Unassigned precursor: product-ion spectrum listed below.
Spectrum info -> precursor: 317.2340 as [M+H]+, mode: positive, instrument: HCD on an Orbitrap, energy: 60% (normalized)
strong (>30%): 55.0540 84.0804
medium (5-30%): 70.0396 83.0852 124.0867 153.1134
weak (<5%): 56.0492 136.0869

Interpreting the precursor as [M+H]+ gives M = 317.2340 - 1.0073, i.e. 316.2267 Da.
The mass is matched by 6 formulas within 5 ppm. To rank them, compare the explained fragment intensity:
C18H28N4O +1.3 ppm, 100%
C15H29FN4O2 -2.3 ppm, 99%
C16H33N2O2P -3.9 ppm, 69%
C17H33ClN2O -4.5 ppm, 69%
With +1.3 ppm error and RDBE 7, C18H28N4O fits the fragments better than the alternatives.
Assign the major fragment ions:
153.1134 C7H13N4+, loss of C11H16O
124.0867 C6H10N3+, loss of C12H19NO
84.0804 C5H10N+, loss of C13H19N3O; tetrahydropyridinium (piperidine type)
83.0852 C6H11+, loss of C12H18N4O
70.0396 C2H4N3+, loss of C16H25NO
55.0540 C4H7+, loss of C14H22N4O
Fragment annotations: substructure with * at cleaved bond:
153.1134 *N1CCCCC1c1nncn1*
124.0867 *c1nncn1CC1CC1
84.0804 *C1CCCCN1*
83.0852 *CC1CCCC1
The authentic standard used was 2-CYCLOPENTYL-1-{2-[4-(CYCLOPROPYLMETHYL)-4H-1,2,4-TRIAZOL-3-YL]PIPERIDIN-1-YL}ETHAN-1-ONE, C18H28N4O, SMILES c1(C2CCCCN2C(=O)CC2CCCC2)nncn1CC1CC1.
The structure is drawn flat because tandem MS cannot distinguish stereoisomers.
